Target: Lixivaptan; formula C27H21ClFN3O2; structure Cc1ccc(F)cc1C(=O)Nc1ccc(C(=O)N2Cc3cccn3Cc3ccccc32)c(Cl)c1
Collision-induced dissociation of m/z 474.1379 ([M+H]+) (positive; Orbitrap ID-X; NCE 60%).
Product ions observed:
  70.0649: 5
  87.0915: 4
  109.0447: 8
  132.0444: 14
  137.0397: 100
  154.9895: 6
  281.0913: 3
